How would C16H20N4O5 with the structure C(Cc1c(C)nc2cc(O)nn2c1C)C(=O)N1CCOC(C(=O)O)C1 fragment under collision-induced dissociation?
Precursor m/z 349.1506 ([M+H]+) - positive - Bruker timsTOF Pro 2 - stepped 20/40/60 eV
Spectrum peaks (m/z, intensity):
Big peaks [>30%]: 176.0826 349.1507. Mid-size peaks [5-30%]: 121.0763 148.0876 218.0933. Small peaks [<5%]: 94.0649 174.0765 190.0977.
Ion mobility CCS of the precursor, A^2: 173.1
